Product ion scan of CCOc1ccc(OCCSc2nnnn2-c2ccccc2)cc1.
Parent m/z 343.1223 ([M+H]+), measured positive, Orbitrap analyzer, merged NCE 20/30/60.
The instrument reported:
strong (>30%): 113.0059 117.0447 137.0597 [C8H9O2+] 141.0007 169.0318 [C8H9O2S+] 197.0631 [C10H13O2S+] 343.1223 [C17H19N4O2S+]
medium (5-30%): 177.0482
